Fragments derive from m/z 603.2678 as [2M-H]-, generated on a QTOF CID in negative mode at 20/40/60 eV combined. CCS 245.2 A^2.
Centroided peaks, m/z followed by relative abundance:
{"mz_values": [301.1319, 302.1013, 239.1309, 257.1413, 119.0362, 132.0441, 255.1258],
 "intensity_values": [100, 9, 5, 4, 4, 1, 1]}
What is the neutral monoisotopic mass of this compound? 302.1379
Candidate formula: C15H18N4O3
How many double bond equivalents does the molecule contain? 9
Give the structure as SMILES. N#Cc1cncnc1N1CCC(C2CCC(C(=O)O)O2)CC1
